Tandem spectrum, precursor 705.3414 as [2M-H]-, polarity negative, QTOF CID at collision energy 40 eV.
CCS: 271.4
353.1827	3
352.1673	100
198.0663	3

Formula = C20H23N3O3
Precursor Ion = C40H45N6O6-
Fragments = 352.1673 C20H22N3O3-
Groups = carboxylic acid; amide; pyridine
Smiles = O=C(NC1CCCCCCC1C(=O)O)c1ccc(-c2ccccn2)nc1
